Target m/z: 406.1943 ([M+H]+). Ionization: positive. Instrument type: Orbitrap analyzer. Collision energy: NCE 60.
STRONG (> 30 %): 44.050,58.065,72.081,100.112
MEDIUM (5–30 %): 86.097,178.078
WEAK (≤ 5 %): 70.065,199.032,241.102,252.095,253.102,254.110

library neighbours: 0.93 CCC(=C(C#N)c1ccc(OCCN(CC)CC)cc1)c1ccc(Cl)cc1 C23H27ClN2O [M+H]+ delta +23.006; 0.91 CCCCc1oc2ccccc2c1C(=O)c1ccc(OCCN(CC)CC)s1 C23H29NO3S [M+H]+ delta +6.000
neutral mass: 405.1859
formula: C26H28ClNO
precursor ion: C26H29ClNO+
fragments: 178.078 C14H10+; 100.112 C6H14N+; 72.081 C4H10N+; 58.065 C3H8N+; 44.050 C2H6N+
class: Phenylpropanoids and polyketides > Stilbenes
smiles: CCN(CC)CCOc1ccc(C(=C(Cl)c2ccccc2)c2ccccc2)cc1
name: Enclomiphene
